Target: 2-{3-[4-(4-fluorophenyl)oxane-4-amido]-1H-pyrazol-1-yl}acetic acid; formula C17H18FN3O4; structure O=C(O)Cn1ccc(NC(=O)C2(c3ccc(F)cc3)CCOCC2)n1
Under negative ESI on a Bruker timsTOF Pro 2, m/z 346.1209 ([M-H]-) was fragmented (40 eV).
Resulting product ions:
m/e	I(rel)	label
108.020	999	C4H2N3O-
177.072	97	C11H10FO-
179.087	358
222.094	34	C12H13FNO2-
247.089	153
CCS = 179.9
